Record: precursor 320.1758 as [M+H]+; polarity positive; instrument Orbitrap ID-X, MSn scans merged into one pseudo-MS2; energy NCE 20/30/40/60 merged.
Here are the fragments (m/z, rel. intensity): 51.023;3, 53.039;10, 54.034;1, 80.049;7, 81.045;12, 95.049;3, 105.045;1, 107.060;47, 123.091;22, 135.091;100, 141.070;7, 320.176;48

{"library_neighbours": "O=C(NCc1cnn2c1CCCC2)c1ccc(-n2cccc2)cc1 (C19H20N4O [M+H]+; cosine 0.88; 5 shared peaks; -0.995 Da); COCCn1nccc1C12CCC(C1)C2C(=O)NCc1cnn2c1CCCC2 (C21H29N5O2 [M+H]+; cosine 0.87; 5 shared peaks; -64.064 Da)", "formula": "C20H21N3O", "precursor_ion": "C20H22N3O+", "smiles": "O=C(Cc1cccc2ccccc12)NCc1cnn2c1CCCC2"}
